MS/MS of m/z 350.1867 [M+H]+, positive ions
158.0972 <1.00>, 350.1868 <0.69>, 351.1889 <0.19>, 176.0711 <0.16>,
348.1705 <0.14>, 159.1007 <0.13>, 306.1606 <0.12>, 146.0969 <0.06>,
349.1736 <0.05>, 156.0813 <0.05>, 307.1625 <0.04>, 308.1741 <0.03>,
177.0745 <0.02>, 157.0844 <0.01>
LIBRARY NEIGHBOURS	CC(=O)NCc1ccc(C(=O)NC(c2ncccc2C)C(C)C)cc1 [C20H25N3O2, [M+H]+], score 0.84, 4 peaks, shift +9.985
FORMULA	C21H23N3O2
PRECURSOR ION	C21H24N3O2+
SMILES	CC(=O)Nc1cc(C(=O)NCc2cccc(N3CC=CC3)c2)ccc1C
NAME	N-{[3-(2,5-dihydro-1H-pyrrol-1-yl)phenyl]methyl}-3-acetamido-4-methylbenzamide
INSTRUMENT	Bruker timsTOF Pro 2
COLLISION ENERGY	20 eV
CCS	182.7
